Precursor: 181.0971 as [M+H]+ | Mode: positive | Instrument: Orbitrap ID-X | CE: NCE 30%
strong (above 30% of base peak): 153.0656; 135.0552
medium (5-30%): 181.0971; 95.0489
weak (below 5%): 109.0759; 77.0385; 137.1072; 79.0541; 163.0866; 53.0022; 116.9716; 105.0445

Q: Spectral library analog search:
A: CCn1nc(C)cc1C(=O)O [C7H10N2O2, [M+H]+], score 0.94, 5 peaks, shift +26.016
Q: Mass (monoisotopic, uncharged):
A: 180.0899
Q: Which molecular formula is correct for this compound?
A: C9H12N2O2
Q: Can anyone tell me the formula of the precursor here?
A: C9H13N2O2+
Q: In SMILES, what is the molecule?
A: CCn1nc(C2CC2)cc1C(=O)O
